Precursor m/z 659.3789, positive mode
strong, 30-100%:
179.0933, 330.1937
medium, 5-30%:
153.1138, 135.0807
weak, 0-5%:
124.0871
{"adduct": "[2M+H]+", "formula": "C17H23N5O2", "fragments": "330.1937 C17H24N5O2+; 179.0933 C8H11N4O+; 153.1138 C7H13N4+", "smiles": "COc1ccc(CNC(=O)NCCc2nnc3n2CCC3)cc1C", "instrument": "Bruker timsTOF Pro 2", "collision_energy": "20/40/60 eV combined", "ccs": "244.8"}
